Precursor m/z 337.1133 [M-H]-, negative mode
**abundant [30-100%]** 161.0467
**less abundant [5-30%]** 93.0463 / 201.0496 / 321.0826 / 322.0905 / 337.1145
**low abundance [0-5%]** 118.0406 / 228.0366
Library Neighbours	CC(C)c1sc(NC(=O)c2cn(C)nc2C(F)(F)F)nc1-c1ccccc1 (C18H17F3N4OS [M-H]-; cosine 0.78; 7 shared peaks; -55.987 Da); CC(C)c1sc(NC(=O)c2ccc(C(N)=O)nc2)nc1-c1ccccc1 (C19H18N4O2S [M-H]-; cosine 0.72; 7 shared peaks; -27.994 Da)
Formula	C18H18N4OS
Fragments	322.0905 C17H14N4OS-; 321.0826 C17H13N4OS-; 228.0366 C12H8N2OS-; 201.0496 C11H9N2S-; 93.0463 C5H5N2-
Neutral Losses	CH3 (a methyl radical) to 322.0905
Name	3-methyl-N-[4-phenyl-5-(propan-2-yl)-1,3-thiazol-2-yl]pyridazine-4-carboxamide
Smiles	CC(C)c1sc(NC(=O)c2ccnnc2C)nc1-c1ccccc1
Instrument	Bruker timsTOF Pro 2
Collision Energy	40 eV
Ccs	189.4
